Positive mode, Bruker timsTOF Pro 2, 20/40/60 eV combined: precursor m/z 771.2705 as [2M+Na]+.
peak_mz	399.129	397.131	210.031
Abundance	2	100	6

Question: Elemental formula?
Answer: C18H22N4O3S
Question: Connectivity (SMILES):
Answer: CNS(=O)(=O)c1ccc(NC(=O)NC2(c3ccccc3)CCCC2)nc1
